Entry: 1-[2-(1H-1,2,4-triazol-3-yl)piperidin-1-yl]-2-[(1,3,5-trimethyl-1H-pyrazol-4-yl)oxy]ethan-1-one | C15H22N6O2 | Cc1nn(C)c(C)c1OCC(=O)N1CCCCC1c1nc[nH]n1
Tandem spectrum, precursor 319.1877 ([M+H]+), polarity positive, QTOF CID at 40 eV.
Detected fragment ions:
151.0988 999 C7H11N4+
84.0818 980 C5H10N+
96.0565 552 C4H6N3+
153.1144 376 C7H13N4+
98.0607 344 C5H8NO+
139.0873 319 C7H11N2O+
125.0720 167 C6H9N2O+
193.1087 147 C9H13N4O+
149.0718 145 C8H9N2O+
123.0684 143 C5H7N4+
136.0876 123 C7H10N3+
165.1145 102 C8H13N4+
127.0875 102 C6H11N2O+
83.0487 96 C5H7O+
123.0921 94 C7H11N2+
109.0765 93 C6H9N2+
